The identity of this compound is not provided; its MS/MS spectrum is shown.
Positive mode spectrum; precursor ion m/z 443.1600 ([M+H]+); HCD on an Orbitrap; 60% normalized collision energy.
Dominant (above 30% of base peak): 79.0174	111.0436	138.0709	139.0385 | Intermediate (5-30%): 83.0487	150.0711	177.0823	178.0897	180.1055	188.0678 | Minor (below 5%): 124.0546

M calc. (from [M+H]+): 443.1600 - 1.0073 = 442.1527 Da
Elemental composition C23H23FN2O6 (-2.9 ppm, RDBE 13), picked from 122 formulas within 5 ppm.
How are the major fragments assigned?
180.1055 C10H13FN2+, loss of C13H11O6
139.0385 C7H7O3+, loss of C16H17FN2O3
138.0709 C8H9FN+, loss of C15H15NO6
111.0436 C6H7O2+, loss of C17H17FN2O4
79.0174 C5H3O+, loss of C18H21FN2O5
Here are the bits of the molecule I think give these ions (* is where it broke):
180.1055 *N1CCN(c2ccccc2F)CC1
139.0385 *Cc1ccc(C(=O)OC)o1
79.0174 *Cc1ccc(*)o1
Annotation: COC(=O)c1ccc(COc2coc(CN3CCN(c4ccccc4F)CC3)cc2=O)o1, C23H23FN2O6
